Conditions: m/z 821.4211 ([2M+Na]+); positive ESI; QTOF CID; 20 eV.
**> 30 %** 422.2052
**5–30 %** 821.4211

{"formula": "C22H29N3O4", "fragments": "422.2052 C22H29N3NaO4+"}
